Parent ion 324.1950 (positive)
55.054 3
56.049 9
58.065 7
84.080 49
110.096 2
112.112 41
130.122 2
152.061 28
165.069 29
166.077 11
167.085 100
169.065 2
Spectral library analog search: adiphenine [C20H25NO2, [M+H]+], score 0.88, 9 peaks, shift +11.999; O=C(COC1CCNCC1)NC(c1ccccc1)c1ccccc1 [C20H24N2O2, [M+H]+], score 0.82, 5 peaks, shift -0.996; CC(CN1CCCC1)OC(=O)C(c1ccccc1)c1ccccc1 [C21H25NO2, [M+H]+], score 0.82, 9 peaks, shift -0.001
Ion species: [M+H]+
Which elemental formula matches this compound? C21H25NO2
What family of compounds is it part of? Benzenoids > Benzene and substituted derivatives > Diphenylmethanes
Compound: piperidolate
Any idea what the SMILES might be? CCN1CCCC(OC(=O)C(c2ccccc2)c2ccccc2)C1
MS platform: Orbitrap ID-X
Collision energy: NCE 60
